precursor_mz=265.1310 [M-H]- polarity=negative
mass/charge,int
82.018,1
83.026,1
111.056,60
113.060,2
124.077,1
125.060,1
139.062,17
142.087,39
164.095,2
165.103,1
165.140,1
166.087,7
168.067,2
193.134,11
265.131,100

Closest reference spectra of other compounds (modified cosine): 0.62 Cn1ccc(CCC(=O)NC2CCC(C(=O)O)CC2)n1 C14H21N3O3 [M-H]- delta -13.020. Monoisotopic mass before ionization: 266.1379. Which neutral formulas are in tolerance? C12H18N4O3 (+1.5 ppm), C10H15FN8 (-7.9 ppm), C12H21ClF2N2 (+8.1 ppm); 11 CHNOPSFCl formulas within 10 ppm. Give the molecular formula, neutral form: C12H18N4O3. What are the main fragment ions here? 142.087 C7H12NO2-; 139.062 C5H7N4O-. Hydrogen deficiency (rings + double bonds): 6. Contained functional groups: carboxylic acid; amide. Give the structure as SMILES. CCn1cc(C(=O)NCC(CC2CC2)C(=O)O)nn1. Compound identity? 2-(cyclopropylmethyl)-3-[(1-ethyl-1H-1,2,3-triazol-4-yl)formamido]propanoic acid. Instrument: Bruker timsTOF Pro 2. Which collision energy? 20 eV. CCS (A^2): 169.7.
